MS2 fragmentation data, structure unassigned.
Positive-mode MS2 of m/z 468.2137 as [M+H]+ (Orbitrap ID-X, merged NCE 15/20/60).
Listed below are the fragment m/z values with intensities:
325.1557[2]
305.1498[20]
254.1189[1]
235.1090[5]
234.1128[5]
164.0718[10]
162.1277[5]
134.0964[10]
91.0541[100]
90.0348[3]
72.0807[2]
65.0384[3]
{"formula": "C22H30FN3O7", "smiles": "COC(=O)CC(NC(=O)C(C)NC(=O)C(NC(=O)OCc1ccccc1)C(C)C)C(=O)CF"}
